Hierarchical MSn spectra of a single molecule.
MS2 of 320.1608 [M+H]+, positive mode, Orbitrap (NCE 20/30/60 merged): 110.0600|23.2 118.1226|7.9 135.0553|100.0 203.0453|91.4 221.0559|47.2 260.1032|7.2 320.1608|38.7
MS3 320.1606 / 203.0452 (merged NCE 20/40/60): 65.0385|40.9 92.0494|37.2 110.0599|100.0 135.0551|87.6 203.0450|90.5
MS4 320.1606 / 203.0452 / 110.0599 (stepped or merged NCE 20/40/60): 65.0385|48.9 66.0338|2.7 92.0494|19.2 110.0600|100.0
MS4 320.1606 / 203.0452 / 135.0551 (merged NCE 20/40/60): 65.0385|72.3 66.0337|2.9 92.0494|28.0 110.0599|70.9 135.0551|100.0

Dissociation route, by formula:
C16H22N3O4+, minus C6H15NO gives C10H7N2O3+, minus C3O2 gives C7H7N2O+
Formula	C16H21N3O4
Smiles	Cc1ccn2c(=O)c(C(=O)NCCCOC(C)C)c(O)nc2c1
